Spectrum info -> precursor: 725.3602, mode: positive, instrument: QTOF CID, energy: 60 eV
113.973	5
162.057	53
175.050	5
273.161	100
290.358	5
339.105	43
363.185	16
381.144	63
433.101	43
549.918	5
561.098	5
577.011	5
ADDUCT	[2M+H]+
NEUTRAL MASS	362.1761
FORMULA	C20H27ClN2O2
FRAGMENTS	162.057 C9H8NO2+
SMILES	N(C(=O)CCc1ccccc1Cl)C1CCN(C(=O)C2CCCCC2)C1
